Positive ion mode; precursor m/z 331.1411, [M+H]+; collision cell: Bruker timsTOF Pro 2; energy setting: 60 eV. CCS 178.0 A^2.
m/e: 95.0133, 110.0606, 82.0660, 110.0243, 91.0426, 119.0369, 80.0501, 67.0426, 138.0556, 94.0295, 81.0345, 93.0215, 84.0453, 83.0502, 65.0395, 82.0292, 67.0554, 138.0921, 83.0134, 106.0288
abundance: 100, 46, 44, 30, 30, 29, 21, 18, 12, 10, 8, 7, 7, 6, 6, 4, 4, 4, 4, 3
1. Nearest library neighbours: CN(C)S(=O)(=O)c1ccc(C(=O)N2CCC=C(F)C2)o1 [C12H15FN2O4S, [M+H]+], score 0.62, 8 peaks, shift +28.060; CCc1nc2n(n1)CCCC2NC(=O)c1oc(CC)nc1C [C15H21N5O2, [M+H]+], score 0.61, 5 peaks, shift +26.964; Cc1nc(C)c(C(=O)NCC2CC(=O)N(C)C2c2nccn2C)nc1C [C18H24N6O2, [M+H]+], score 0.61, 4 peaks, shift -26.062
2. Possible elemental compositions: C16H18N4O4 (+3.1 ppm), C10H20F2N4O6 (-3.8 ppm), C16H26O3S2 (+4.5 ppm), C13H24F2O5S (+7.8 ppm), C10H23ClN4O6 (+9.7 ppm); 56 CHNOPSFCl formulas within 10 ppm
3. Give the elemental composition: C16H18N4O4
4. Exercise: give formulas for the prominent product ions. 110.0606 C6H8NO+, 91.0426 C6H5N+, 82.0660 C5H8N+
5. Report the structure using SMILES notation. O=C(NCc1noc(-c2ccco2)n1)C1(C(=O)NC2CC2)CCC1
